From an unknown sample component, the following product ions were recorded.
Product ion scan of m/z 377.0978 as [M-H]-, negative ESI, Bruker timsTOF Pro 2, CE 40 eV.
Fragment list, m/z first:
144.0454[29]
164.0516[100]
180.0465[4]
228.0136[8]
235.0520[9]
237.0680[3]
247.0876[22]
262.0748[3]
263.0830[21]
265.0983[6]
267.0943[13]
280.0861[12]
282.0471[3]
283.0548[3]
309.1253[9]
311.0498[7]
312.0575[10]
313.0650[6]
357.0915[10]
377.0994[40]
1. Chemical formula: C18H19FN2O4S
2. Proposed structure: CCOCc1ccccc1NS(=O)(=O)c1cc2c(cc1F)NC(=O)CC2
3. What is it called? N-[2-(ethoxymethyl)phenyl]-7-fluoro-2-oxo-1,2,3,4-tetrahydroquinoline-6-sulfonamide
